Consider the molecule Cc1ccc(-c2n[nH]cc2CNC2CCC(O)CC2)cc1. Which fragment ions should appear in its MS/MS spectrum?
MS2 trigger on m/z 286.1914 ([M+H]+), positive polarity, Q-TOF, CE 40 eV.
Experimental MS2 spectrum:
117.0706 128
127.0547 107
130.0658 160
131.0740 53
144.0811 542
154.0654 317 C11H8N+
156.0687 152 C10H8N2+
171.0918 999 C11H11N2+
Collision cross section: 169.5
